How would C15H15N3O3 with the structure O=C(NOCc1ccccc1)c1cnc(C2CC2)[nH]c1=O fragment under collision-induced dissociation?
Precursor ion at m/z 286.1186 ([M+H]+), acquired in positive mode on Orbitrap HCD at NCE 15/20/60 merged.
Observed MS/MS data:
over 30%: [91.0539 181.0606]
5 to 30%: [286.1187 68.9967 106.0649 68.0491]
up to 5%: [65.0382 163.0501 135.0548]
